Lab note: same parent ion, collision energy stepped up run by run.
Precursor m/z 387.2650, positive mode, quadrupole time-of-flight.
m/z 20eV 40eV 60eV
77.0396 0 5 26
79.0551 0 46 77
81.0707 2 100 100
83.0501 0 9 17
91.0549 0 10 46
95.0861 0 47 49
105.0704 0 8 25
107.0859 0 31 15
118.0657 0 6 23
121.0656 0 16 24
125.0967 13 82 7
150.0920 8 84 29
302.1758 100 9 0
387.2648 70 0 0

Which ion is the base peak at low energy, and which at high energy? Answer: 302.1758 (C18H24NO3+) and 81.0707 (C6H9+), respectively.
{"adduct": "[M+H]+", "fragments": "302.1758 C18H24NO3+; 150.0920 C9H12NO+; 125.0967 C8H13O+; 121.0656 C8H9O+; 118.0657 C8H8N+; 107.0859 C8H11+; 105.0704 C8H9+; 95.0861 C7H11+", "formula": "C23H34N2O3", "smiles": "COc1ccccc1C(CNC(=O)C1(C2CC2)CCOCC1)N1CCCCC1"}
